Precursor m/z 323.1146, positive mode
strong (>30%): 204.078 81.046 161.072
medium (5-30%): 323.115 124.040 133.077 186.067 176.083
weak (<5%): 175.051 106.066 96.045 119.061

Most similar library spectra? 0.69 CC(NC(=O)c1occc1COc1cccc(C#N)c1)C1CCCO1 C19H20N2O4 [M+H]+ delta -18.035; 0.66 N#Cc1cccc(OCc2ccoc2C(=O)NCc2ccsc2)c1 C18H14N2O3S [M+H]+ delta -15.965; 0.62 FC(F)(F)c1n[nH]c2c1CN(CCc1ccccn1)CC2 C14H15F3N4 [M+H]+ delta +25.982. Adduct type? [M+H]+. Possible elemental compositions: C17H14N4O3 (+2.3 ppm), C9H18N6O5S (+4.3 ppm), C12H15ClN8O (+4.9 ppm), C8H17F3N4O6 (-8.4 ppm), C10H19FN6OS2 (+8.5 ppm); 62 CHNOPSFCl formulas within 10 ppm. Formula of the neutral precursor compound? C17H14N4O3. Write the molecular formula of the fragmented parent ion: C17H15N4O3+. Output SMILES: N#Cc1cccc(OCc2ccoc2C(=O)NCc2cc[nH]n2)c1. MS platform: Bruker timsTOF Pro 2. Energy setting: 20/40/60 eV combined. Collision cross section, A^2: 168.2.
